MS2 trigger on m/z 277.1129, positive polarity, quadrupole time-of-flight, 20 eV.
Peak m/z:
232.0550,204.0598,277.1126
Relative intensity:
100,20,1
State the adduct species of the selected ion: [M+H]+. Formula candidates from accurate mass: C10H14F6N2 (-1.8 ppm), C13H22ClO2P (+3.7 ppm), C13H16N4OS (+4.1 ppm), C10H14F2N4O3 (+8.1 ppm), C15H17ClN2O (+9.7 ppm); 26 CHNOPSFCl formulas within 10 ppm. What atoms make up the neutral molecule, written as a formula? C13H16N4OS. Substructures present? amide, thioether, benzene ring. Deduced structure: n1cn(-c2ccccc2)nc1SC(C)C(=O)N(C)C.
